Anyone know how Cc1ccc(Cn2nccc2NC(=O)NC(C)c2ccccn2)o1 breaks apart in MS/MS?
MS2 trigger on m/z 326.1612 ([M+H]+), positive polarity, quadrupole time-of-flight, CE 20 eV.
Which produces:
mz = np.array([232.120, 149.072, 123.092, 106.066, 95.050, 84.056])
intensity = np.array([25, 20, 74, 15, 100, 4])
annotation = ["C11H14N5O+", "C8H9N2O+", "C7H11N2+", "C7H8N+", "C6H7O+", "C3H6N3+"]
